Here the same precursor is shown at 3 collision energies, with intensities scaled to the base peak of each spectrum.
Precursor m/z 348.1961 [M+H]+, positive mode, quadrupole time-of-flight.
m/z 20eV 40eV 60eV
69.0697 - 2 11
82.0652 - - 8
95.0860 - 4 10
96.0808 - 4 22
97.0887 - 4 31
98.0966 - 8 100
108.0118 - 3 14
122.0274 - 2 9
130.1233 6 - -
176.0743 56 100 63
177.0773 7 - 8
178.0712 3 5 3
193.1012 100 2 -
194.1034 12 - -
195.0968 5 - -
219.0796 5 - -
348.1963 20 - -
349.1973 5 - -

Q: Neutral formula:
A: C15H29N3O4S
Q: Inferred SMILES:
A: N(CC1CCN(S(C)(=O)=O)CC1)C(=O)NC1CCC(CO)CC1
